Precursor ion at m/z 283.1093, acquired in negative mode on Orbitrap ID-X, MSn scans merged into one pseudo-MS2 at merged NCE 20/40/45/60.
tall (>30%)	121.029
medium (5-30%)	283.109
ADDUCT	[M-H]-
FORMULA	C16H16N2O3
FRAGMENTS	121.029 C7H5O2-
RDBE	10
SMILES	C(=O)(NCCCOC(=O)c1ccccc1)c1ccncc1
